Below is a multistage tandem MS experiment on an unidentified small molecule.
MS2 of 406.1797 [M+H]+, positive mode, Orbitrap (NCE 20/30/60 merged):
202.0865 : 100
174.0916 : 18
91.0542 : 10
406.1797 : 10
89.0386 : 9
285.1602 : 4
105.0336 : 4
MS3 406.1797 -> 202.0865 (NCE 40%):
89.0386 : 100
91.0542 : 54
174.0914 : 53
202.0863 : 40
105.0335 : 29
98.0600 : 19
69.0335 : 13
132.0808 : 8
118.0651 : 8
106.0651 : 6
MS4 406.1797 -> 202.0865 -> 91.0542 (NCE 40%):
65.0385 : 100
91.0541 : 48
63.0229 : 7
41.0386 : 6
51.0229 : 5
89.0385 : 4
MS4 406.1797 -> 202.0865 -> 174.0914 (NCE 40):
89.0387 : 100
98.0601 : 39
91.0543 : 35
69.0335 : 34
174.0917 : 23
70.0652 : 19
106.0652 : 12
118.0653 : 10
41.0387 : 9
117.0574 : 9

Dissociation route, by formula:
C20H28N3O4S+ -(C8H16N2O2S)-> C12H12NO2+ -(C5H5NO2)-> C7H7+
C20H28N3O4S+ -(C8H16N2O2S)-> C12H12NO2+ -(CO)-> C11H12NO+
{"formula": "C20H27N3O4S", "smiles": "O=C1CCCN1Cc1ccc(C(=O)N2CCCC(N3CCCS3(=O)=O)C2)cc1", "name": "2-(1-{4-[(2-oxopyrrolidin-1-yl)methyl]benzoyl}piperidin-3-yl)-1lambda6,2-thiazolidine-1,1-dione"}
